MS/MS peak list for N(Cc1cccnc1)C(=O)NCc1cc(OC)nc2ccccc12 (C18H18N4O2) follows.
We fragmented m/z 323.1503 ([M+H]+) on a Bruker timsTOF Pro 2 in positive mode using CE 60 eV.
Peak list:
high [over 30%]: 107.0736; 140.0500 [C10H6N+]; 149.0717 [C8H9N2O+]. mid [5 to 30%]: 92.0498 [C6H6N+]; 93.0572 [C6H7N+]; 128.0504 [C9H6N+]; 130.0657 [C9H8N+]; 135.0567 [C7H7N2O+]; 155.0608 [C10H7N2+]; 173.0836; 183.0559 [C11H7N2O+]; 215.0823 [C12H11N2O2+].
